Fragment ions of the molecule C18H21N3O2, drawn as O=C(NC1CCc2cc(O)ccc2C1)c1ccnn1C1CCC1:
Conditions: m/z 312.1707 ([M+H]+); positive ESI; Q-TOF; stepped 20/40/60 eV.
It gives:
[91.0549 12]
[95.0247 11]
[107.0498 15]
[119.0860 9]
[132.0574 9]
[147.0809 100]
[258.1244 30]
[312.1714 18]
CCS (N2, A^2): 181.8
